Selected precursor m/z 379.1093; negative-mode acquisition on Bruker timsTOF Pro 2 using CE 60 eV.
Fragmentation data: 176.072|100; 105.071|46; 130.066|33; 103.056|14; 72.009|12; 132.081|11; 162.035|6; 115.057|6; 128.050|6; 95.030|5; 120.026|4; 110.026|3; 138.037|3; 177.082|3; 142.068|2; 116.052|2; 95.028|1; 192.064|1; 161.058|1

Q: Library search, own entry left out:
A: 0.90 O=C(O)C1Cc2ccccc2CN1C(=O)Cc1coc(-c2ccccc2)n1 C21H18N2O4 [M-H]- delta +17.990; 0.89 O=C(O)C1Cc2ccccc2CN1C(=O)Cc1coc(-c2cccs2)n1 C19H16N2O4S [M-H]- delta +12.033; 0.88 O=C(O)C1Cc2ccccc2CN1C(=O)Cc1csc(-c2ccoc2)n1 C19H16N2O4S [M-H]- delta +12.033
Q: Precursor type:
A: [M-H]-
Q: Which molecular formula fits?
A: C21H17FN2O4
Q: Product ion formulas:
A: 176.072 C10H10NO2-, 130.066 C9H8N-, 105.071 C8H9-
Q: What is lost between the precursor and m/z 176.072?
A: C11H6FNO2
Q: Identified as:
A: 2-{2-[2-(4-fluorophenyl)-1,3-oxazol-4-yl]acetyl}-1,2,3,4-tetrahydroisoquinoline-3-carboxylic acid
Q: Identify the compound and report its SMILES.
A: O=C(O)C1Cc2ccccc2CN1C(=O)Cc1coc(-c2ccc(F)cc2)n1
